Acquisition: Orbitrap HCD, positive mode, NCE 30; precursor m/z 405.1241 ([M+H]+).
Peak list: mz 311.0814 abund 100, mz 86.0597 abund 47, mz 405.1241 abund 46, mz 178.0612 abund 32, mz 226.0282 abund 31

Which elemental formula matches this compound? C18H20N4O5S. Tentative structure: O=c1n(CCOc2ccccc2)nc2ccc(S(=O)(=O)N3CCOCC3)cn12.
